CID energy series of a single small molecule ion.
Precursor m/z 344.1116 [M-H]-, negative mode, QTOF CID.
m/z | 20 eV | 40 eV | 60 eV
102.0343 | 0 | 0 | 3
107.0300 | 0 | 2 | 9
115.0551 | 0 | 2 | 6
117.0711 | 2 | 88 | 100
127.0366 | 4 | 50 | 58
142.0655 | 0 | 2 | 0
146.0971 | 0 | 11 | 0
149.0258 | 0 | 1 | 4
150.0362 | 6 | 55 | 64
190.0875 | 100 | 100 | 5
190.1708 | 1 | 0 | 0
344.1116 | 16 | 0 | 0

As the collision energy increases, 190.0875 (C11H12NO2-) gives way to 117.0711 (C9H9-) as the dominant ion.
{"fragments": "190.0875 C11H12NO2-, 150.0362 C8H5FNO-, 146.0971 C10H12N-, 127.0366 C7H5F2-, 117.0711 C9H9-", "formula": "C19H17F2NO3", "smiles": "O=C(O)C1CN(C(=O)Cc2c(F)cccc2F)CC1c1ccccc1"}
